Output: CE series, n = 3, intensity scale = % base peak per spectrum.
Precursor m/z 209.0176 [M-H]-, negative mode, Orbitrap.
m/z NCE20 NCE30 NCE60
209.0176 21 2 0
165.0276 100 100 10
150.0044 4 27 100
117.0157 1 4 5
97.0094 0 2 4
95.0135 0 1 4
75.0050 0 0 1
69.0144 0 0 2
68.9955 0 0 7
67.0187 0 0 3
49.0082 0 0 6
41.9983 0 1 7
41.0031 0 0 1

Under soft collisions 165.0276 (C5H4F3N2O-) leads; under hard collisions 150.0044 (C4HF3N2O-) leads.
Which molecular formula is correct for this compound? C6H5F3N2O3. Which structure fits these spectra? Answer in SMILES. O=C(O)CN1N=C(C(F)(F)F)CC1=O.
